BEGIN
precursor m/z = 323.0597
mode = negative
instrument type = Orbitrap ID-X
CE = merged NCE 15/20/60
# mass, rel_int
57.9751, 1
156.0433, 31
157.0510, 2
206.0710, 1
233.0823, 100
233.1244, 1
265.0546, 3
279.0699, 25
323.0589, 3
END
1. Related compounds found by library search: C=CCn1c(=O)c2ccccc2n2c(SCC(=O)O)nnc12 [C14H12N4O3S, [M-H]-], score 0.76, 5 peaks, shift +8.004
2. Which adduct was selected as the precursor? [M-H]-
3. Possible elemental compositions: C16H12N4O2S (-3.5 ppm), C14H11F3N4S (+4.1 ppm), C17H18Cl2O2 (-4.3 ppm); 46 CHNOPSFCl formulas within 5 ppm
4. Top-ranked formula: C16H12N4O2S
5. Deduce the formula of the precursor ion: C16H11N4O2S-
6. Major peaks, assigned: 279.0699 C15H11N4S-; 233.0823 C14H9N4-; 156.0433 C8H4N4-
7. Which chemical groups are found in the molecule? carboxylic acid, thioether, benzene ring, imidazole
8. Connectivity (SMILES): O=C(O)CSc1nnc2n(-c3ccccc3)c3ccccc3n12
